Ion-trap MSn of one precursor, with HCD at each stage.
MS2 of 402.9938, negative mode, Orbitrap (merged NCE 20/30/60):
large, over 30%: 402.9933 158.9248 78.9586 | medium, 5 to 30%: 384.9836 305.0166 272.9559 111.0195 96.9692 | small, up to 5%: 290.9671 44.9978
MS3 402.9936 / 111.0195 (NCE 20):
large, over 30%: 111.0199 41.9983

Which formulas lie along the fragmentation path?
C9H13N2O12P2-, minus C5H10O10P2 gives C4H3N2O2-
What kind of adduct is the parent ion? [M-H]-. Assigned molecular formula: C9H14N2O12P2. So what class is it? Pyrimidine nucleotides / Pyrimidine ribonucleotides. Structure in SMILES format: O=c1ccn(C2OC(COP(=O)(O)OP(=O)(O)O)C(O)C2O)c(=O)[nH]1. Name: UDP.
